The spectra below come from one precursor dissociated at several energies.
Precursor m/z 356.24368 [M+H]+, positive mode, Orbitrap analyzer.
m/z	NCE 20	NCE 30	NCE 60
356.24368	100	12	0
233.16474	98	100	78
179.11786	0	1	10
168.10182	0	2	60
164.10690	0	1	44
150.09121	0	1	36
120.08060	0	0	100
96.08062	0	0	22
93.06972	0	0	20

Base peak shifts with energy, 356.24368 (C20H30N5O+) first, then 120.08060 (C8H10N+) at the top of the ramp.
1. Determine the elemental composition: C20H29N5O
2. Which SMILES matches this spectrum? COc1c(C)cnc(CN2CCCC(N(C)c3ncc(C)cn3)C2)c1C
